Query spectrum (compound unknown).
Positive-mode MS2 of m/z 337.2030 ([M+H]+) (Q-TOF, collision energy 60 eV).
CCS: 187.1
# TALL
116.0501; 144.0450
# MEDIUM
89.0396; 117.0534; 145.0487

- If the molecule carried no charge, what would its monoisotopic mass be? 336.1950
- Annotated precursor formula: C20H25N4O+
- Assigned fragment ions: 144.0450 C9H6NO+, 116.0501 C8H6N+
- m/z 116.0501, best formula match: C8H6N+
- The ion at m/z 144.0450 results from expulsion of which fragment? C11H19N3
- State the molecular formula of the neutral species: C20H24N4O
- 2D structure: CC(C)c1nccn1C1CCCN(C(=O)c2ccc3cc[nH]c3c2)C1
